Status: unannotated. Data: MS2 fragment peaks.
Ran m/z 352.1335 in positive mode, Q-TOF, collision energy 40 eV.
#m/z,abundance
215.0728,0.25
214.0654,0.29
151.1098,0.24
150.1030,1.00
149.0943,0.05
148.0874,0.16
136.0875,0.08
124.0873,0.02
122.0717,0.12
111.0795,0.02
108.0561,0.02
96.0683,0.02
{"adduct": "[M+H]+", "formula": "C16H21N3O4S", "smiles": "n1nc(C(C)Oc2ccc(OCC)cc2)n2c1CCS(=O)(=O)CC2", "name": "3-[1-(4-ethoxyphenoxy)ethyl]-5H,6H,8H,9H-7lambda6-[1,2,4]triazolo[4,3-d][1,4]thiazepine-7,7-dione"}
